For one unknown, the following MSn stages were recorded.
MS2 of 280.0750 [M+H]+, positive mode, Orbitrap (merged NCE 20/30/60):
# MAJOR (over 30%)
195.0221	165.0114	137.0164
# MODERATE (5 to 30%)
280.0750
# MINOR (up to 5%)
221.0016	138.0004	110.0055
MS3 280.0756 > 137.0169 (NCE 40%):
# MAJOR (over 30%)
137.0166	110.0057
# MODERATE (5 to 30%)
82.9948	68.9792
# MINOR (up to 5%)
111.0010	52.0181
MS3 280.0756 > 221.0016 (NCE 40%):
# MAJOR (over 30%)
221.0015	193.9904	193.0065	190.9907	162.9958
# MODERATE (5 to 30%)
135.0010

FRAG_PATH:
C12H14N3O3S+ -(C6H9NO3)-> C6H5N2S+
C12H14N3O3S+ -(C3H9N)-> C9H5N2O3S+
FORMULA	C12H13N3O3S
SMILES	CC(C)NC(=O)Nc1nc2cc3c(cc2s1)OCO3
